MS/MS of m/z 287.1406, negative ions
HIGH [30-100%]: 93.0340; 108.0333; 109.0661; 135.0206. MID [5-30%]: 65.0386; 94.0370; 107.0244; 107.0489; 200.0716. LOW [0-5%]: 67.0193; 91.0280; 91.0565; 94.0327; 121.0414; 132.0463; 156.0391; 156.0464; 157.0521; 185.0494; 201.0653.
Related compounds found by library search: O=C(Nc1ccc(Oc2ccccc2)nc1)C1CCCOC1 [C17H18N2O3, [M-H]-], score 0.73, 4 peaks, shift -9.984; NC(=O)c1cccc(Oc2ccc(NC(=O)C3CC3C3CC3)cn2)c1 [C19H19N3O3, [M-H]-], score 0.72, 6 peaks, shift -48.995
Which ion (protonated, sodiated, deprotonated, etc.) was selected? [M-H]-
Neutral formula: C16H20N2O3
What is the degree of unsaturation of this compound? 8
Please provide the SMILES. CCCn1cc(NC(=O)CCc2ccc(C)o2)ccc1=O
Which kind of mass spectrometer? Bruker timsTOF Pro 2
CE: 60 eV
CCS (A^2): 180.3
